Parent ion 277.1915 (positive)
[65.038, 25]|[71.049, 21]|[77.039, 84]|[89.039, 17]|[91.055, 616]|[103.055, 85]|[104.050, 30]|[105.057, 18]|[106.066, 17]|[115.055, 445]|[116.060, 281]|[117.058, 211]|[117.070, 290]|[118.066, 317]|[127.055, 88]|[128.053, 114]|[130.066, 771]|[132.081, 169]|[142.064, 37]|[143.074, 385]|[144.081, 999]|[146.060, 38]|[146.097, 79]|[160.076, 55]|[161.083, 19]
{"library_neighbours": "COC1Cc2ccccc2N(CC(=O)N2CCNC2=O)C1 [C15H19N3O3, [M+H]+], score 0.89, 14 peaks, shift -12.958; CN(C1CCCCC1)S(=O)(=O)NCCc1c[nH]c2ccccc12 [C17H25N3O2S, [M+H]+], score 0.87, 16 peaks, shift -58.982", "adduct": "[M+H]+", "candidate_formulas": "C16H24N2O2 (+1.6 ppm), C13H25FN2O3 (-2.5 ppm), C14H29O3P (-4.4 ppm), C15H29ClO2 (-5.0 ppm); 7 CHNOPSFCl formulas within 10 ppm", "formula": "C16H24N2O2", "diagnostic_ions": "91.055 = benzyl/tropylium, 77.039 = phenyl", "smiles": "CCN(CC)C(=O)CN1CC(OC)Cc2ccccc21", "instrument": "Bruker timsTOF Pro 2", "collision_energy": "60 eV", "ccs": "164.4"}
